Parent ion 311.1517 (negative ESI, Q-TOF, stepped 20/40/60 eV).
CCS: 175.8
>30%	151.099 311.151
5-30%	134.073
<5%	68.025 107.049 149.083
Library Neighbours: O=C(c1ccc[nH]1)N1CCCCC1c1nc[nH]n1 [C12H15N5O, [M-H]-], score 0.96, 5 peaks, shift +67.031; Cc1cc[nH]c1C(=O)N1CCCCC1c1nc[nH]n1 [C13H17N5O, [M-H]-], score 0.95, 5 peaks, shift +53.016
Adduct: [M-H]-
Formula: C17H20N4O2
Fragments: 151.099 C7H11N4-, 134.073 C7H8N3-, 107.049 C7H7O-, 68.025 C2H2N3-
Smiles: O=C(C1OCCc2ccccc21)N1CCCCC1c1nc[nH]n1
